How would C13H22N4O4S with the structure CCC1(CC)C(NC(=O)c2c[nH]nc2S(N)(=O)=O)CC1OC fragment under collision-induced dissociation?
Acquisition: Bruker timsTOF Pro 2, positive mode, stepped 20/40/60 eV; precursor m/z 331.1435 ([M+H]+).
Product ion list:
intense, > 30 %: 173.997 [C4H4N3O3S+]; 109.102 [C8H13+]; 126.128 [C8H16N+]; 203.024; 299.118 [C12H19N4O3S+]
moderate, 5–30 %: 331.144 [C13H23N4O4S+]; 314.117 [C13H20N3O4S+]; 141.128 [C9H17O+]; 282.091 [C12H16N3O3S+]; 191.024; 81.070 [C6H9+]; 67.055 [C5H7+]
